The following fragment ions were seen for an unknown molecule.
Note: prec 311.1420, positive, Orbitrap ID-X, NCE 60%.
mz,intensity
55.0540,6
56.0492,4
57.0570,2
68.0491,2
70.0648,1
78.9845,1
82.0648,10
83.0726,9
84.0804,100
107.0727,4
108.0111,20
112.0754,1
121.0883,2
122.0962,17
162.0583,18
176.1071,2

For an [M+H]+ ion, the uncharged species has mass 311.1420 - 1.0073 = 310.1347 Da.
Formula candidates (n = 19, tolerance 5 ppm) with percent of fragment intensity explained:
C15H22N2O3S -1.3 ppm, 100%
C9H23N6O2PS +2.1 ppm, 100%
C13H16F2N6O -2.1 ppm, 99%
C8H19FN8O2S +3.7 ppm, 100%
C12H23FN2O4S -4.9 ppm, 99%
Parsimony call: C15H22N2O3S (-1.3 ppm, RDBE 6) beats C9H23N6O2PS, which covers the fragments equally but needs more heteroatom kinds.
Peak-by-peak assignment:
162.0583 C6H12NO2S+, loss of C9H11NO
122.0962 C8H12N+, loss of C7H11NO3S
108.0111 C2H6NO2S+, loss of C13H17NO
107.0727 C7H9N+, loss of C8H14NO3S
84.0804 C5H10N+, loss of C10H13NO3S; tetrahydropyridinium (piperidine type)
83.0726 C5H9N+, loss of C10H14NO3S
82.0648 C5H8N+, loss of C10H15NO3S
56.0492 C3H6N+, loss of C12H17NO3S
55.0540 C4H7+, loss of C11H16N2O3S
Candidate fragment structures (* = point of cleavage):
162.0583 *C1CCN(S(C)(=O)=O)CC1
122.0962 *Nc1cc(C)cc(C)c1
84.0804 *C1CCN(*)CC1
83.0726 *C1CCN(*)CC1
The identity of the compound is Cc1cc(C)cc(NC(=O)C2CCN(S(C)(=O)=O)CC2)c1, formula C15H22N2O3S.
